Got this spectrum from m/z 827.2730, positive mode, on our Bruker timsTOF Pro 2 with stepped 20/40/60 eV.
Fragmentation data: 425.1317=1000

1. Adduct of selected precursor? [2M+Na]+
2. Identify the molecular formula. C19H17F3N6O
